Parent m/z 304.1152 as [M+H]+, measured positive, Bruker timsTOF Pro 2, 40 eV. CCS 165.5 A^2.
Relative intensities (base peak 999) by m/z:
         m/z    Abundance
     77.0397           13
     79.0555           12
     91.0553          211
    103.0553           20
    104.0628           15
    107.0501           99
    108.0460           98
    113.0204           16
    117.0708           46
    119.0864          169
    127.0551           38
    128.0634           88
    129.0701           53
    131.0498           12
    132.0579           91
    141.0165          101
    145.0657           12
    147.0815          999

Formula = C17H15F2NO2
Smiles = O=C(NCCc1ccc2c(c1)CCO2)c1cccc(F)c1F
